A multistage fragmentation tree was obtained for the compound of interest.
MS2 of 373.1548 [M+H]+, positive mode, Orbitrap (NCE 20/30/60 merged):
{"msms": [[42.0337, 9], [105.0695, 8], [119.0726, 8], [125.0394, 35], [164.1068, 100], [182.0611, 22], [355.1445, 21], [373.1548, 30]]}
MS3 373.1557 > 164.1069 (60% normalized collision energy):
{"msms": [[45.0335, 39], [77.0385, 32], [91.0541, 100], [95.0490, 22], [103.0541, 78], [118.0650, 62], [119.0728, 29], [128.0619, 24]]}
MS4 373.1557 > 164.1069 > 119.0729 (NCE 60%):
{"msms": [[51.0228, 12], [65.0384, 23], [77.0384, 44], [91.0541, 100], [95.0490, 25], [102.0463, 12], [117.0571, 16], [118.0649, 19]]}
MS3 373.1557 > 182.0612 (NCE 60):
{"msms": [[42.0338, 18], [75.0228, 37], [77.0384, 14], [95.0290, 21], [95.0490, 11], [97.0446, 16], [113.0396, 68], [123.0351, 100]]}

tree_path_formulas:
C20H22FN2O4+ -(C10H8FNO3)-> C10H14NO+ -(C2H5O)-> C8H9N+
C20H22FN2O4+ -(C11H13NO2)-> C9H9FNO2+
So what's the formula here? C20H21FN2O4. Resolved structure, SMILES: O1CCN(C(=O)CNC(=O)COc2ccc(F)cc2)CC1c1ccccc1.
